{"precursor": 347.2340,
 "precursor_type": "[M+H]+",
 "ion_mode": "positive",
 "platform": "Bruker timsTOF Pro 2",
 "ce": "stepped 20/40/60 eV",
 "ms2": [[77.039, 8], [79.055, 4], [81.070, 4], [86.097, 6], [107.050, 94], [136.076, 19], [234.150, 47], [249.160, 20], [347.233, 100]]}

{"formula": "C20H30N2O3", "smiles": "CCN(C(=O)CN(Cc1cccc(O)c1)C1CCC(O)CC1)C1CC1"}
